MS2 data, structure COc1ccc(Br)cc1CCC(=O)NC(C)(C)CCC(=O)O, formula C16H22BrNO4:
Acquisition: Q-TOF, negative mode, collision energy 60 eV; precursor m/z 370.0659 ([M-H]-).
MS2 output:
strong (above 30% of base peak):
78.9194 [Br-]
medium (5-30%):
96.0458 [C5H6NO-], 112.0782 [C6H10NO-], 130.0871 [C6H12NO2-]
CCS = 172.0
